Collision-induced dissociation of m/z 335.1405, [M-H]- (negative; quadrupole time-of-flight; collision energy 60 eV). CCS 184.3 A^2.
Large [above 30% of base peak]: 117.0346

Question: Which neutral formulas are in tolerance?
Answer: C13H20N8OS (-0.9 ppm), C20H20N2O3 (+1.1 ppm), C12H21F5N2O3 (+1.6 ppm), C19H25ClO3 (-4.3 ppm); 53 CHNOPSFCl formulas within 10 ppm
Question: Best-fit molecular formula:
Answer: C20H20N2O3
Question: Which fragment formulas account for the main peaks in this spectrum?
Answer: 117.0346 C8H5O-
Question: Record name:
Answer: N-methyl-N-[(2-propanamidophenyl)methyl]-1-benzofuran-2-carboxamide
Question: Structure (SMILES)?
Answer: CCC(=O)Nc1ccccc1CN(C)C(=O)c1cc2ccccc2o1
